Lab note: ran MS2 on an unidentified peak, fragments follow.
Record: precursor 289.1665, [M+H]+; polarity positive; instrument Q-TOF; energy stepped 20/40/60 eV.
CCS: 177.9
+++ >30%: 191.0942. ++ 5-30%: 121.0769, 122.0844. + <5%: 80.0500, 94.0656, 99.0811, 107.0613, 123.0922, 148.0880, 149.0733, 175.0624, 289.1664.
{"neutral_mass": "288.1586", "precursor_ion": "C15H21N4O2+", "formula": "C15H20N4O2", "rdbe": "8", "groups": "methoxy, aniline nitrogen, pyridine", "smiles": "COC1(c2noc(-c3cncc(N(C)C)c3)n2)CCCC1"}
